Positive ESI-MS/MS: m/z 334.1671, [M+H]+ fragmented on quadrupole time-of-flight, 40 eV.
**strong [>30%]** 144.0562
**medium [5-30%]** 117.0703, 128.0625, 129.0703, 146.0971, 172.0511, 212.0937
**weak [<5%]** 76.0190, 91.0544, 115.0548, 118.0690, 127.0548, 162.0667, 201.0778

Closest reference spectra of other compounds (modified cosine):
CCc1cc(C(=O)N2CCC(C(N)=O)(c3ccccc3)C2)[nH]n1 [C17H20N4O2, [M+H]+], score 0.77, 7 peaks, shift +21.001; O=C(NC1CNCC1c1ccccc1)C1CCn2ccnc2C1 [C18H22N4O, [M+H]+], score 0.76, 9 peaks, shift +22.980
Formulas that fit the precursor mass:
C11H21ClFN9 (+1.7 ppm), C19H19N5O (+2.6 ppm), C15H25ClFN3O2 (-6.3 ppm), C14H19F4N5 (+6.5 ppm), C18H23NO5 (+6.6 ppm); 36 CHNOPSFCl formulas within 10 ppm
Elemental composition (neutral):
C19H19N5O
Which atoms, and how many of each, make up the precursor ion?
C19H20N5O+
Are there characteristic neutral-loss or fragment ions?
91.0544 = benzyl/tropylium
Substructures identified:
amide, primary amine, benzene ring, pyridine, pyrrolidine, pyrazole
Elucidated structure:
NC1CN(C(=O)c2cc(-n3cccn3)ccn2)CC1c1ccccc1
